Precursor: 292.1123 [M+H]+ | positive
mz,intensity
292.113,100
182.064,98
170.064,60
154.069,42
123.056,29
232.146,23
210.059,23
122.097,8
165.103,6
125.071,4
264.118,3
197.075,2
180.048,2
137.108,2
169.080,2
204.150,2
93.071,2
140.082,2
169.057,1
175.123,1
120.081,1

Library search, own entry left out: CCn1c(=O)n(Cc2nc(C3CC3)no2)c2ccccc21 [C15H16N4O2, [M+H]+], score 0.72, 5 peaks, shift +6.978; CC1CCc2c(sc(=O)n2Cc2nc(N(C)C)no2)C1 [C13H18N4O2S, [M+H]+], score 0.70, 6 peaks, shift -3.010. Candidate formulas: C11H18FN3O3S (-0.9 ppm), C14H17N3O2S (+3.0 ppm), C13H22ClNO2S (-3.3 ppm), C9H17F4N3OS (+7.5 ppm); 35 CHNOPSFCl formulas within 10 ppm. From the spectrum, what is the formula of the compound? C14H17N3O2S. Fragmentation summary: 182.064 C9H12NOS+; 170.064 C8H12NOS+; 154.069 C8H12NS+. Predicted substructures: thiazole. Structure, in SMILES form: c1(=O)sc2c(n1Cc1nc(C3CC3)no1)CCCCC2. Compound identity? 3-[(3-cyclopropyl-1,2,4-oxadiazol-5-yl)methyl]-2H,3H,4H,5H,6H,7H,8H-cyclohepta[d][1,3]thiazol-2-one. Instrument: Bruker timsTOF Pro 2. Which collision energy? 20 eV.
